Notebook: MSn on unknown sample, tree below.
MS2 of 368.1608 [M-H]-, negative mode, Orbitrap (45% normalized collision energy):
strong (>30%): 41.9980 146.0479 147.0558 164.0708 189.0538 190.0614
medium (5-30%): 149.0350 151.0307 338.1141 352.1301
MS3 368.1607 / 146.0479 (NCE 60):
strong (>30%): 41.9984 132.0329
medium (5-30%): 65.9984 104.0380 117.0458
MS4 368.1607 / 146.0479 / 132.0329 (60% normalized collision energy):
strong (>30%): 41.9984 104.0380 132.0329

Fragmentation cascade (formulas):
C20H22N3O4-, minus C12H16NO3 gives C8H6N2O-, minus CH2 gives C7H4N2O-
Q: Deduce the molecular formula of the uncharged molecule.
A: C20H23N3O4
Q: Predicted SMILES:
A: COc1cc(C)c(C(C)NC(=O)c2ccc3[nH]c(=O)n(C)c3c2)cc1OC
